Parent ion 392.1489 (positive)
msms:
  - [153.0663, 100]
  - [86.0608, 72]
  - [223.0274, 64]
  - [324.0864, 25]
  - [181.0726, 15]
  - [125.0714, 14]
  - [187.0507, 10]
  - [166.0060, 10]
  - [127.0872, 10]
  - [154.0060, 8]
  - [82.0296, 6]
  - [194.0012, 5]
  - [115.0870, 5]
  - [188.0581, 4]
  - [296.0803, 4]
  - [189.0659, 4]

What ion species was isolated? [M+H]+
Write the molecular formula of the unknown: C18H22ClN5O3
Which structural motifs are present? amide; benzene ring; aryl chloride
Resolved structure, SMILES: CN(C)C(=O)Cn1cc(C(=O)Nc2cc(Cl)ccc2OCC2CCC2)nn1
Which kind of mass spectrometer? Bruker timsTOF Pro 2
Energy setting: 20/40/60 eV combined
Collision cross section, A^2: 198.9
